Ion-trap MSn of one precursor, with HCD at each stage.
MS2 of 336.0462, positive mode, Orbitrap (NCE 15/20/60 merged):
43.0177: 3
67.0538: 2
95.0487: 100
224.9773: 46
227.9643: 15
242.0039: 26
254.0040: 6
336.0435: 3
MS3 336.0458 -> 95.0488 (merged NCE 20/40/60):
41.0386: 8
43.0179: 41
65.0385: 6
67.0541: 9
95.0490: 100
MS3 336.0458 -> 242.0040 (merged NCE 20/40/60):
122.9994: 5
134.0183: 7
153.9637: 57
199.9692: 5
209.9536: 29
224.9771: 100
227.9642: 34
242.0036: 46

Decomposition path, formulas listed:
C16H15ClNO3S+ -(C10H8ClNO2S)-> C6H7O+
C16H15ClNO3S+ -(C6H6O)-> C10H9ClNO2S+
adduct: [M+H]+
formula: C16H14ClNO3S
smiles: COc1c(C(=O)NCc2ccc(C)o2)sc2ccc(Cl)cc12
